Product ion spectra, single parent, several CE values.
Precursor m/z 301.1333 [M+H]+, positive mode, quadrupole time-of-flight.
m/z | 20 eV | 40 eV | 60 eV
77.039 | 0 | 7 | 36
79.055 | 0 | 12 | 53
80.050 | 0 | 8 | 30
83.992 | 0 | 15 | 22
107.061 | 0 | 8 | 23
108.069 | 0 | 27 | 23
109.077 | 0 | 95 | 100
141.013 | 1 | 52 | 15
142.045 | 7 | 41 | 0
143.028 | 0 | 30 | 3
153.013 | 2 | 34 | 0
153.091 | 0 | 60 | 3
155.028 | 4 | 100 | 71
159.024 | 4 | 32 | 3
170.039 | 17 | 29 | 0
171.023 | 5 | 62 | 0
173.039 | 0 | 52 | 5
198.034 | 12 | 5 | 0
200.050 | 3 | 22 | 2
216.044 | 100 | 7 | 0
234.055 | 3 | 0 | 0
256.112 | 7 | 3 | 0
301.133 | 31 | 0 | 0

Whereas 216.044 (C7H10N3O3S+) is the most intense fragment under gentle conditions, 109.077 (C6H9N2+) prevails under harsh ones.
{"fragments": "216.044 C7H10N3O3S+; 200.050 C7H10N3O2S+; 198.034 C7H8N3O2S+; 173.039 C6H9N2O2S+; 171.023 C6H7N2O2S+; 170.039 C6H8N3OS+; 159.024 C5H7N2O2S+; 155.028 C6H7N2OS+", "formula": "C12H20N4O3S", "name": "2-{4-[cyclopropyl(ethyl)sulfamoyl]-3,5-dimethyl-1H-pyrazol-1-yl}acetamide", "smiles": "CCN(C1CC1)S(=O)(=O)c1c(C)nn(CC(N)=O)c1C"}
